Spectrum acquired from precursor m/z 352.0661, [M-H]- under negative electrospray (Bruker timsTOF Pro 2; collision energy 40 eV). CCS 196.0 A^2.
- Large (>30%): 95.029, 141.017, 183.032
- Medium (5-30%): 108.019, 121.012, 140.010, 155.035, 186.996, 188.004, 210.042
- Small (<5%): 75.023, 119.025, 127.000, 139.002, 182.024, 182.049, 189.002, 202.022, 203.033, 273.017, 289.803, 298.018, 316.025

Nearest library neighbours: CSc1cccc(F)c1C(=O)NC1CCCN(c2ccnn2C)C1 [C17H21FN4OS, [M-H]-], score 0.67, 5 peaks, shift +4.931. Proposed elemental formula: C17H12FN5OS. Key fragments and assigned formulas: 183.032 C9H3N4O-; 141.017 C7H6FS-; 108.019 C4H2N3O-. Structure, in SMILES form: c1(C#N)cccnc1-n1cc(NC(=O)c2c(F)cccc2SC)cn1.
